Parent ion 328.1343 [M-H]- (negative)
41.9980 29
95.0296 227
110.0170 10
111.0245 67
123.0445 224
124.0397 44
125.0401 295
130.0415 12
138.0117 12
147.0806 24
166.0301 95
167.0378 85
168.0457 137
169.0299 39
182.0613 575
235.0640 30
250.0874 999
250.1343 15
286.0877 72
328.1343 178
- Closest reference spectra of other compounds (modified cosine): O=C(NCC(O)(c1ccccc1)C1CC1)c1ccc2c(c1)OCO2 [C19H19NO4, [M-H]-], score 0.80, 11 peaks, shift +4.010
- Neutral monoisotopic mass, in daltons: 329.1427
- Formulas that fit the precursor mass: C22H19NO2 (0.0 ppm), C14H21ClFN5O (-0.9 ppm), C15H19N7S (-2.1 ppm), C19H20FNO3 (-3.5 ppm); 24 CHNOPSFCl formulas within 5 ppm
- Neutral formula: C19H20FNO3
- Peaks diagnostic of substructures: 41.9980 = cyanate
- What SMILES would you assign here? COc1ccc(C(=O)NCC(O)(c2ccccc2)C2CC2)cc1F
- Which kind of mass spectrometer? Orbitrap ID-X
- CE: NCE 30
